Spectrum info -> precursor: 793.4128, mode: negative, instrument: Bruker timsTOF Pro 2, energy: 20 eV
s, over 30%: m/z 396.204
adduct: [2M-H]-
formula: C21H27N5O3
fragments: 396.204 C21H26N5O3-
